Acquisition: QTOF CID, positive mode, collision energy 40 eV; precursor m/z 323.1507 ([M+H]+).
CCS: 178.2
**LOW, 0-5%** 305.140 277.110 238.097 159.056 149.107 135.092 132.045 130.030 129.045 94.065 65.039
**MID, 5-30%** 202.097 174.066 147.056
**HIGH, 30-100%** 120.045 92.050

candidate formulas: C18H18N4O2 (+1.4 ppm), C15H22ClF3N2 (+3.3 ppm), C10H22N6O4S (+3.4 ppm), C16H17F3N4 (+9.0 ppm), C16H28Cl2O2 (-10.0 ppm); 41 CHNOPSFCl formulas within 10 ppm
formula: C18H18N4O2
smiles: CCN(Cc1nc2ccccc2c(=O)[nH]1)C(=O)c1ccnc(C)c1
